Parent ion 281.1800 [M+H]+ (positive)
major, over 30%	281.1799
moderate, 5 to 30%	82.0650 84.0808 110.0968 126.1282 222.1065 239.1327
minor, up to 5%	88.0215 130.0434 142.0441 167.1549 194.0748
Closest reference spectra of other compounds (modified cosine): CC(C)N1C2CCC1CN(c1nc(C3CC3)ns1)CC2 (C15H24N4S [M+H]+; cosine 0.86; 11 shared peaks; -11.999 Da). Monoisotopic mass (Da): 280.1722. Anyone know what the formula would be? C14H24N4S. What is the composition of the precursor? C14H25N4S+. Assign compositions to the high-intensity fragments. 239.1327 C11H19N4S+, 222.1065 C11H16N3S+, 126.1282 C8H16N+, 110.0968 C7H12N+, 84.0808 C5H10N+. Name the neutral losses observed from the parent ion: C3H6 (propene) to 239.1327. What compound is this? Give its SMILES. CCc1nsc(N2CCC3CCC(C2)N3C(C)C)n1. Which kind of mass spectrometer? Bruker timsTOF Pro 2. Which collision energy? stepped 20/40/60 eV. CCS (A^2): 161.0.
